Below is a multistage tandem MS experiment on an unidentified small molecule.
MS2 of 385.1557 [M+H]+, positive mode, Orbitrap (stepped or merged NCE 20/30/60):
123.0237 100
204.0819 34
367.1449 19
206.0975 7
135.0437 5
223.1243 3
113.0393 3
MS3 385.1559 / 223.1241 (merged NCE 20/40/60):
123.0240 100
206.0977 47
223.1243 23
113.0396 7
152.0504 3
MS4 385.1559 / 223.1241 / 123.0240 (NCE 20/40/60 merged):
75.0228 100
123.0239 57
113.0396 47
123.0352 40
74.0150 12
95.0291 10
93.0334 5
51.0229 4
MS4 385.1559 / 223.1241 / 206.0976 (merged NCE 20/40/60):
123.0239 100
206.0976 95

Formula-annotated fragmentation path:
C21H22FN2O4+, minus C9H6O3 gives C12H16FN2O+, minus C5H12N2 gives C7H4FO+
C21H22FN2O4+, minus C9H6O3 gives C12H16FN2O+, minus H3N gives C12H13FNO+
Question: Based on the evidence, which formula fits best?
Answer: C21H21FN2O4
Question: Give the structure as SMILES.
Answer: O=C(Cc1cccc(C(=O)O)c1)NC1CCN(C(=O)c2ccccc2F)CC1
